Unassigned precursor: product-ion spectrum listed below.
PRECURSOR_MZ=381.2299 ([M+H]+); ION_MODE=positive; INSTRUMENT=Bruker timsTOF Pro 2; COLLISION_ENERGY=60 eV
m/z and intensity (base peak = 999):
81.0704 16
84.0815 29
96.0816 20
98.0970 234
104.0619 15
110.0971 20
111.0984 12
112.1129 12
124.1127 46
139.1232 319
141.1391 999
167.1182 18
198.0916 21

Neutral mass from [M+H]+: 381.2299 - 1.0073 = 380.2226 Da.
Elemental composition C22H28N4O2 (+3.7 ppm, RDBE 11), picked from 43 formulas within 10 ppm.
Major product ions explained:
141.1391 C8H17N2+, loss of C14H12N2O2
139.1232 C8H15N2+, loss of C14H14N2O2
124.1127 C8H14N+, loss of C14H15N3O2
98.0970 C6H12N+, loss of C16H17N3O2
Fragment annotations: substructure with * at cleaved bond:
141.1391 *N1CCN2CCCCC2C1
139.1232 *N1CCN2CCCCC2C1
124.1127 *CCN1CCCCC1C*
Solution: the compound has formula C22H28N4O2 and SMILES O=C(NCc1ccc(Cn2ccccc2=O)cc1)N1CCN2CCCCC2C1.
